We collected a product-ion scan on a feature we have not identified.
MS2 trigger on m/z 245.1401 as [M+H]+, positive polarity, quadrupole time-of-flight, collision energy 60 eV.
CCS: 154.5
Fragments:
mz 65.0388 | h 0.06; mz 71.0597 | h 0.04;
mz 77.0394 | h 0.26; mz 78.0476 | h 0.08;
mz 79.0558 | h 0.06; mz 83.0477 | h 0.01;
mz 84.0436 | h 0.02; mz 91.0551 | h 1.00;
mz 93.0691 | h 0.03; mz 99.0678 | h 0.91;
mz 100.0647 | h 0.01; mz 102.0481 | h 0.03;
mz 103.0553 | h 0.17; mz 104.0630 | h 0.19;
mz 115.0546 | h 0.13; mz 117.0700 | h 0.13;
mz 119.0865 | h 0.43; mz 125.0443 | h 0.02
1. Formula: C13H16N4O
2. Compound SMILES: n1ncn(C)c1NC(=O)Cc1cc(C)ccc1C
